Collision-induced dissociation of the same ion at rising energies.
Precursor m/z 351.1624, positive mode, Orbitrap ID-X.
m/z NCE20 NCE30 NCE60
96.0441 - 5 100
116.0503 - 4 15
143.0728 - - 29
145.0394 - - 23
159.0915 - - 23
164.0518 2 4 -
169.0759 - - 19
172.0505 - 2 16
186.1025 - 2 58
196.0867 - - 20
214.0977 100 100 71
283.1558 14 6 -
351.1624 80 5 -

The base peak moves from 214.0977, C12H12N3O+, at the lowest energy to 96.0441, C5H6NO+, at the highest.
ADDUCT	[M+H]+
FRAGMENTS	283.1558 C16H19N4O+, 214.0977 C12H12N3O+, 196.0867 C12H10N3+, 186.1025 C11H12N3+, 172.0505 C9H6N3O+, 169.0759 C11H9N2+, 145.0394 C8H5N2O+, 116.0503 C5H7FNO+
FORMULA	C17H20F2N4O2
SMILES	CC(C)c1c(C(=O)N2CCC(OC(F)F)C2)cnn1-c1ccccn1
